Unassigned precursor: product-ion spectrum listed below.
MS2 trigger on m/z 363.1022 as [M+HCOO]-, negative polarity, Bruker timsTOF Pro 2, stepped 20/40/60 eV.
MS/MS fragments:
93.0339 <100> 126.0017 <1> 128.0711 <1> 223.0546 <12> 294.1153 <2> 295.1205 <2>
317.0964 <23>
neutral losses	CH2O2 (formic acid from the adduct) to 317.0964
formula	C16H18N2O3S
smiles	CCC(COc1ccccc1)NC(=O)c1cc(C(N)=O)cs1
